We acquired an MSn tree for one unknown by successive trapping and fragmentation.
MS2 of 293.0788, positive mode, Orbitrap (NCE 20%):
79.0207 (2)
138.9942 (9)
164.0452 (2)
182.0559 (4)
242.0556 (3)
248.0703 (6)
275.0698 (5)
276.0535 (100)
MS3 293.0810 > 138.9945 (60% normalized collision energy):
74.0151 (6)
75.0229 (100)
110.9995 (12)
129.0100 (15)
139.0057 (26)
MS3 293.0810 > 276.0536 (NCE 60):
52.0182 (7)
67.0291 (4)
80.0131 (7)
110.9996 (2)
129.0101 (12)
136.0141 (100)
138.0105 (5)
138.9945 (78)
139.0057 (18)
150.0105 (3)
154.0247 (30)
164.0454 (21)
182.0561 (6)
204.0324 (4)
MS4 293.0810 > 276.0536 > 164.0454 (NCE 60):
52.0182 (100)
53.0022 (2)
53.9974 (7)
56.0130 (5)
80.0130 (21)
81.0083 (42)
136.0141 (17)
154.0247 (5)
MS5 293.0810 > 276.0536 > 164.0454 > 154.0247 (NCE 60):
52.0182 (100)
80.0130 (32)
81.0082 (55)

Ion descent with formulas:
C13H14ClN4O2+ -(C6H10N4O)-> C7H4ClO+
C13H14ClN4O2+ -(H3N)-> C13H11ClN3O2+ -(C6H5Cl)-> C7H6N3O2+
Which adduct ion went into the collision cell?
[M+H]+
Neutral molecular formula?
C13H13ClN4O2
Please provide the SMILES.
CCn1cc(NC(=O)c2ccc(Cl)cc2)c(C(N)=O)n1
